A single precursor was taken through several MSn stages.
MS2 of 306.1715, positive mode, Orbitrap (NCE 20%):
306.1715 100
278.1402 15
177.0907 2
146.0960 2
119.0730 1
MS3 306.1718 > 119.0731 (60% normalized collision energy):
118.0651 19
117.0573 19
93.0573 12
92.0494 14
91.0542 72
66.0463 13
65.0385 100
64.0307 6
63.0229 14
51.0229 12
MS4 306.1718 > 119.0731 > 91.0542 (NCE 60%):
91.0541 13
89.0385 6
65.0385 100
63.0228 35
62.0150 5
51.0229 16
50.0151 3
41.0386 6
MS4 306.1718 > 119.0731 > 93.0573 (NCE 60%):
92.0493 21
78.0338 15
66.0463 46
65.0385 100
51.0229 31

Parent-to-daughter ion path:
C18H20N5+ -(C10H11N4)-> C8H9N+ -(CH2N)-> C7H7+
C18H20N5+ -(C10H11N4)-> C8H9N+ -(C2H2)-> C6H7N+
adduct: [M+H]+
formula: C18H19N5
smiles: c1cc(NCc2ccc(C3CCC3)nc2)cc(-c2ncn[nH]2)c1
